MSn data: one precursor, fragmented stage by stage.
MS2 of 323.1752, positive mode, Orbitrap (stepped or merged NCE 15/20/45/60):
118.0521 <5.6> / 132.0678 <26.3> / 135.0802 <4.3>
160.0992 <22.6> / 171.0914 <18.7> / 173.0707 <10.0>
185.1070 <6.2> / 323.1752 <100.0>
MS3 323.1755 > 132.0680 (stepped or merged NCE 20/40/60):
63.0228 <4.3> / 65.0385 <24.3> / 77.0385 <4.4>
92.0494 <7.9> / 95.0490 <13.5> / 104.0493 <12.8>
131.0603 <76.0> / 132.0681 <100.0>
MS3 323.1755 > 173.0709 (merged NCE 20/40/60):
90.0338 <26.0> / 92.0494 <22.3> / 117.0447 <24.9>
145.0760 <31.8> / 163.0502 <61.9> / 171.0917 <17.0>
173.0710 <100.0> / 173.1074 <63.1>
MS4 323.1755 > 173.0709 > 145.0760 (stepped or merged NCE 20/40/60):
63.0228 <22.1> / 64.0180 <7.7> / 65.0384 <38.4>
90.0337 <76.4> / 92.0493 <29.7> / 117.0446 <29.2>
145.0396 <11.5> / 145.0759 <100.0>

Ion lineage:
C20H23N2O2+ -(C12H15O2)-> C8H8N2+
C20H23N2O2+ -(C10H14O)-> C10H9N2O+ -(CO)-> C9H9N2+
ADDUCT: [M+H]+
FORMULA: C20H22N2O2
SMILES: Cc1ccccc1OCCn1c(C2CCCO2)nc2ccccc21
